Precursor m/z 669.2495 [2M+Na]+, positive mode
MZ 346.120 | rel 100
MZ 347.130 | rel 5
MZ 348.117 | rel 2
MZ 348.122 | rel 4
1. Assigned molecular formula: C15H21N3O3S
2. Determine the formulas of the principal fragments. 346.120 C15H21N3NaO3S+
3. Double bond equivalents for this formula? 7
4. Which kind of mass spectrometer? Bruker timsTOF Pro 2
5. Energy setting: 20 eV
6. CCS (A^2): 244.8
